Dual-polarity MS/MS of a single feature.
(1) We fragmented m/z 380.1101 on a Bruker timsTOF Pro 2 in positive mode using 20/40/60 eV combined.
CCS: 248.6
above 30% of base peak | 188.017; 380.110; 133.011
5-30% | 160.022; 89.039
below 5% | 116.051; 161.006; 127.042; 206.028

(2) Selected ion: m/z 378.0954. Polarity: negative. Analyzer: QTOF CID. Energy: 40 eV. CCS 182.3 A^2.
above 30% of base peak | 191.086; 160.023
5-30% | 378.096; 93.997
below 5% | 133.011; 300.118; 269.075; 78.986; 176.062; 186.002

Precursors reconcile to 379.1028 from 380.1101 as [M+H]+; 379.1027 from 378.0954 as [M-H]-.
Suggest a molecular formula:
C17H21N3O3S2
Give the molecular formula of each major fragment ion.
from the [M-H]- precursor, 300.118 C16H18N3OS-; 269.075 C15H13N2OS-; 160.023 C9H6NS-; 93.997 CH4NO2S-; 78.986 CH3O2S-
Which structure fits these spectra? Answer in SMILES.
CS(=O)(=O)NCC1CCCN(C(=O)c2ncsc2-c2ccccc2)C1
